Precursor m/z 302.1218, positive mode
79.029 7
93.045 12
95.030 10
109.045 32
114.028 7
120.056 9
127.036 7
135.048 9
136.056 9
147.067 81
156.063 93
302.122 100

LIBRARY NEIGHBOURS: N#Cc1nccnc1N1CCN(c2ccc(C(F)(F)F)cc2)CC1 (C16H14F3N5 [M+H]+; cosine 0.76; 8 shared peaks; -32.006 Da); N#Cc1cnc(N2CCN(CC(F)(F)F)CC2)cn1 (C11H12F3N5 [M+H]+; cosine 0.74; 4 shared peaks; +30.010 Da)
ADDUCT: [M+H]+
FORMULA: C15H13F2N5
FRAGMENTS: 156.063 C8H8F2N+; 147.067 C7H7N4+; 136.056 C8H7FN+; 127.036 C7H5F2+; 120.056 C6H6N3+; 114.028 C6H4F2+; 109.045 C7H6F+; 95.030 C6H4F+
DIAGNOSTIC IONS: 109.045 = fluorobenzyl
RDBE: 11
SMILES: N#Cc1nccnc1N1CCN(c2cc(F)ccc2F)CC1
NAME: 3-[4-(2,5-difluorophenyl)piperazin-1-yl]pyrazine-2-carbonitrile
INSTRUMENT: Bruker timsTOF Pro 2
COLLISION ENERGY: 20/40/60 eV combined
CCS: 167.2
